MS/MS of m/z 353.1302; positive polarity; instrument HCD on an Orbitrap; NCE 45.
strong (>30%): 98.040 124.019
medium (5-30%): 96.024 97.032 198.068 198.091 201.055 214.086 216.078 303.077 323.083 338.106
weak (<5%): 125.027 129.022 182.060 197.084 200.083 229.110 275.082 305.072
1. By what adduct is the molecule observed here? [M+H]+
2. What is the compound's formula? C20H17FN2O3
3. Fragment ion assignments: 323.083 C18H12FN2O3+; 214.086 C13H12NO2+; 124.019 C6H3FNO+; 98.040 C5H5FN+; 97.032 C5H4FN+
4. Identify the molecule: Synta66
5. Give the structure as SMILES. COc1ccc(OC)c(-c2ccc(NC(=O)c3ccncc3F)cc2)c1
